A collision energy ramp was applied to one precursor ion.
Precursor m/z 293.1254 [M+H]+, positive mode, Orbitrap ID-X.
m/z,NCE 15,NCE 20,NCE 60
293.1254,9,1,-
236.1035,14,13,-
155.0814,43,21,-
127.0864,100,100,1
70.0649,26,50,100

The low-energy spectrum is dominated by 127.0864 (C6H11N2O+), the high-energy spectrum by 70.0649 (C4H8N+).
1. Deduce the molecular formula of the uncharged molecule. C13H16N4O4
2. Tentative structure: O=C(CN)N1CCCC1C(=O)Nc1ccc([N+](=O)[O-])cc1
